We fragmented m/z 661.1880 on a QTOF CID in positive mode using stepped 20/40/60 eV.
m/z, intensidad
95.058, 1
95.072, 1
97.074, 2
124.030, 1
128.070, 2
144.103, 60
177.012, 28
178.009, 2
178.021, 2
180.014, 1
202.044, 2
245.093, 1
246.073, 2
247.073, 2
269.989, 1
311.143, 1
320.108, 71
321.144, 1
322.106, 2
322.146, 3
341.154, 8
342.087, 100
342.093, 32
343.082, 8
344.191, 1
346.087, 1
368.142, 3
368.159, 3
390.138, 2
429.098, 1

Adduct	[2M+Na]+
Neutral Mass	319.0991
Formula	C15H17N3O3S
Precursor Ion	C30H34N6NaO6S2+
Fragments	144.103 C7H14NO2+
Smiles	COC(=O)CC1CCCN1C(=O)c1sc2ncccc2c1N
Name	methyl 2-(1-{3-aminothieno[2,3-b]pyridine-2-carbonyl}pyrrolidin-2-yl)acetate
